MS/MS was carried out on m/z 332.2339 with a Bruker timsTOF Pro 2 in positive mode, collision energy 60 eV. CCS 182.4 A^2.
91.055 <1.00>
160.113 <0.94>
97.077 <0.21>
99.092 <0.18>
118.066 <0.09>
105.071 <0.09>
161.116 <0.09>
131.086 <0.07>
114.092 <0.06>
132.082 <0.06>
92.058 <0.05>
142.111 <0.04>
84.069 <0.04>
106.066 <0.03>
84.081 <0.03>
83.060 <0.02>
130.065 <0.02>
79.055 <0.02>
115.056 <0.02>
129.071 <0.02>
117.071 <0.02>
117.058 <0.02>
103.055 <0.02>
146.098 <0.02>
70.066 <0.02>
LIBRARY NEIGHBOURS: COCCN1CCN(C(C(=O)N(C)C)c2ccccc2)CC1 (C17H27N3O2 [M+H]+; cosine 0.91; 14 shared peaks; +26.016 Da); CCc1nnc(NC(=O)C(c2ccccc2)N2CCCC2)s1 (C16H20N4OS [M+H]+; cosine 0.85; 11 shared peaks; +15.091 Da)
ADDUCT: [M+H]+
FORMULA: C19H29N3O2
FRAGMENTS: 160.113 C11H14N+; 97.077 C5H9N2+; 91.055 C7H7+
SMILES: CC(O)CN1CCN(C(C(=O)N2CCCC2)c2ccccc2)CC1
